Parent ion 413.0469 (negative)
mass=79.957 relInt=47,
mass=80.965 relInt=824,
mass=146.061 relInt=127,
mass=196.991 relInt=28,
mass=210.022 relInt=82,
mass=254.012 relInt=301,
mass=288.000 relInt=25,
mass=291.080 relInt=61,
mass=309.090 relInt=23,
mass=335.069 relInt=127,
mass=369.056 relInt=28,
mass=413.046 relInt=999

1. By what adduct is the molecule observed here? [M-H]-
2. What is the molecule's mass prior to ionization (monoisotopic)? 414.0555
3. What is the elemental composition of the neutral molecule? C16H18N2O7S2
4. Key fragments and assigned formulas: 335.069 C15H15N2O5S-, 254.012 C10H8NO5S-, 210.022 C9H8NO3S-, 146.061 C9H8NO-, 80.965 HO3S-
5. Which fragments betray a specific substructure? 79.957 = SO3 radical anion
6. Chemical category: Carboxylic acids and derivatives / Amino acids, peptides, and analogues
7. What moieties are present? carboxylic acid; amide; lactam; sulfonic acid; thioether; benzene ring
8. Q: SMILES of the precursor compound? CC1(C)SC2C(NC(=O)C(c3ccccc3)S(=O)(=O)O)C(=O)N2C1C(=O)O
9. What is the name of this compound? Sulbenicillin
10. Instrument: Orbitrap ID-X
11. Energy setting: NCE 20%
